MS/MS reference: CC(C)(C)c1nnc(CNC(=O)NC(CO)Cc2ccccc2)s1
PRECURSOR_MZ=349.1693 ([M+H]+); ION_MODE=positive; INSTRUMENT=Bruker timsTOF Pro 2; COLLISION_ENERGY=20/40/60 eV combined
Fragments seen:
**Big peaks, above 30% of base peak** 172.0908,143.0641
**Mid-size peaks, 5-30%** 198.0701,152.1072,127.0574,117.0698,93.0694,91.0540,87.0009
**Small peaks, below 5%** 155.0644,77.0378
